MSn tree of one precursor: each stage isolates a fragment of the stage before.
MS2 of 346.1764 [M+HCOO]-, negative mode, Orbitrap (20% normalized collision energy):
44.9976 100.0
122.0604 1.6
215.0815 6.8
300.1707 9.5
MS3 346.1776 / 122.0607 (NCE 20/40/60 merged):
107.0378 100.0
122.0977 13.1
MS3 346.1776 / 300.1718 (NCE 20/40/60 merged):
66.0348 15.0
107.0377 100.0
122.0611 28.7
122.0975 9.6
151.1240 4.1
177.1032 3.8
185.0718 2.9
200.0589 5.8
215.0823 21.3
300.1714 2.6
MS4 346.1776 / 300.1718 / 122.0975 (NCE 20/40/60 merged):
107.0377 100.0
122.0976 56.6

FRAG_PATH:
C18H24N3O4-, minus C11H16N2O3 gives C7H8NO-
C18H24N3O4-, minus CH2O2 gives C17H22N3O2-, minus C9H10N2O2 gives C8H12N-
Proposed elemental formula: C17H23N3O2. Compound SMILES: C1CCN(CC#CCNC(=O)Nc2ccc(OC)cc2)CC1.
